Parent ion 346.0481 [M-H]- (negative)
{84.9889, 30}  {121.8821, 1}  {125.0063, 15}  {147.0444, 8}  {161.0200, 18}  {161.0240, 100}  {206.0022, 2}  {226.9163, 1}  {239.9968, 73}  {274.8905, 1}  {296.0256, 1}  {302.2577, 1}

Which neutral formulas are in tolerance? C13H12F3N3O3S (+0.7 ppm), C10H17Cl2F2N5S (+1.1 ppm), C23H9NO3 (-8.3 ppm); 107 CHNOPSFCl formulas within 10 ppm
Which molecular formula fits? C13H12F3N3O3S
Lost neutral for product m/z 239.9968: C6H6N2
SMILES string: O(c1ccc(S(=O)(=O)N2CC(c3cc[nH]n3)C2)cc1)C(F)(F)F
Which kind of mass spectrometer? Bruker timsTOF Pro 2
Which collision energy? 40 eV
CCS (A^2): 168.1
